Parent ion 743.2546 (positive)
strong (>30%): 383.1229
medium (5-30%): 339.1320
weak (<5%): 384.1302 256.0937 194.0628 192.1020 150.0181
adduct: [2M+Na]+
formula: C18H20N2O6
precursor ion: C36H40N4NaO12+
fragments: 339.1320 C17H20N2NaO4+, 256.0937 C13H15NNaO3+
smiles: COc1cc2c(cc1OC)C(CC(=O)O)N(C(=O)c1cc(C)no1)CC2
instrument: Bruker timsTOF Pro 2
collision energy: stepped 20/40/60 eV
ccs: 259.6
